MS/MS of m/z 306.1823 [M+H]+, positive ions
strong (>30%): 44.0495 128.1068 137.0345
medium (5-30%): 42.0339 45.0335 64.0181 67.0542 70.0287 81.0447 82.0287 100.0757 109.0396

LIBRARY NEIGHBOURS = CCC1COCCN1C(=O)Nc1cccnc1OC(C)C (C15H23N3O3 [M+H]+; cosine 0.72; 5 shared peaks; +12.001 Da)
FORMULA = C16H23N3O3
PRECURSOR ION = C16H24N3O3+
SMILES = c1(OC(C)C)ncccc1NC(=O)N1CCOCC2(CC2)C1
INSTRUMENT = Orbitrap ID-X, MSn scans merged into one pseudo-MS2
COLLISION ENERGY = NCE 15/20/40/60 merged
